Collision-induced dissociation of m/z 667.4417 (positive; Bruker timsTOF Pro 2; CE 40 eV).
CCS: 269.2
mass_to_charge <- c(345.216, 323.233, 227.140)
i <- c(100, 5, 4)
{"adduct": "[2M+Na]+", "formula": "C18H30N2O3", "name": "2-[(3-methylcyclohexyl)oxy]-1-[4-(2-methylcyclopropanecarbonyl)piperazin-1-yl]ethan-1-one", "smiles": "CC1CCCC(OCC(=O)N2CCN(C(=O)C3CC3C)CC2)C1"}
